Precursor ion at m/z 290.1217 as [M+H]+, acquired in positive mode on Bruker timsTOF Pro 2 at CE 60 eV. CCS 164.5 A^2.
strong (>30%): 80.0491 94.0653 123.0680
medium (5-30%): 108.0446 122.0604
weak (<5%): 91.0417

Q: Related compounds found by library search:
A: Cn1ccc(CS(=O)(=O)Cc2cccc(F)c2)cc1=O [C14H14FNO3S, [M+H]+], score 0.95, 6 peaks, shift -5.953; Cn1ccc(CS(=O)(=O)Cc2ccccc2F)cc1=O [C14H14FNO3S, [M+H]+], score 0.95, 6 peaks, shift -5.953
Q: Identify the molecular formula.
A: C16H19NO2S
Q: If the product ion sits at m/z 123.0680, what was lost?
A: C9H11OS
Q: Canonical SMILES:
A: Cc1cc(C)cc(CS(=O)Cc2ccn(C)c(=O)c2)c1
Q: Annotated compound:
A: 4-{[(3,5-dimethylphenyl)methanesulfinyl]methyl}-1-methyl-1,2-dihydropyridin-2-one
